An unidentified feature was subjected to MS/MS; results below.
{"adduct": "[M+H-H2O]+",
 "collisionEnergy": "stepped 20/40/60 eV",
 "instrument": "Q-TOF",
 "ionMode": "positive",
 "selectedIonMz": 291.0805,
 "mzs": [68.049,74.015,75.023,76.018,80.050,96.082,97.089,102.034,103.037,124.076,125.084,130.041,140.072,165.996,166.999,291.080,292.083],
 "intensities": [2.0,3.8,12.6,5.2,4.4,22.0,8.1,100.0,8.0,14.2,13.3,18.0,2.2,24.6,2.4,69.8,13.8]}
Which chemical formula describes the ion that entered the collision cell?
C14H15N2O3S+
Can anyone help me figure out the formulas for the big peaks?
165.996 C7H4NO2S+; 125.084 C7H11NO+; 124.076 C7H10NO+; 102.034 C7H4N+; 96.082 C6H10N+; 80.050 C5H6N+; 76.018 C5H2N+; 75.023 C6H3+
Determine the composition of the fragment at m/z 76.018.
C5H2N+
Chemical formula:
C14H16N2O4S
Degree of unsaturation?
8
Groups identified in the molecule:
carboxylic acid; nitrile; sulfonamide; benzene ring; pyrrolidine
Structure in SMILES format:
c1ccc(S(=O)(=O)N2CCCC2CCC(=O)O)c(C#N)c1
